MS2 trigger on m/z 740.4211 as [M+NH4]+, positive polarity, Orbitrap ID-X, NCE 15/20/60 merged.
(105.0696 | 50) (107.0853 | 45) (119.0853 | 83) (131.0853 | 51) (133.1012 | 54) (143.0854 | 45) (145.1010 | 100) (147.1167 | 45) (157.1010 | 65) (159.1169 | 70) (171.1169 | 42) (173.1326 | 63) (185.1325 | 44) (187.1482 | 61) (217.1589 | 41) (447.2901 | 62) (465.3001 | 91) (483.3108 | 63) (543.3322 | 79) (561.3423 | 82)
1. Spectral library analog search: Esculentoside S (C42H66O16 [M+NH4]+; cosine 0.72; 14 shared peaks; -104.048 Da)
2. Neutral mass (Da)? 722.3877
3. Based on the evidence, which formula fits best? C38H58O13
4. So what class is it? Prenol lipids / Triterpenoids
5. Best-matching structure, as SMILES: CC1(O)C2C3=CCC4C5(C)CC(O)C(OC(C)=O)C(C)(C)C5CCC4(C)C3(C)CC(O)C23CCC1(COC1OC(CO)C(O)C(O)C1O)OC3=O
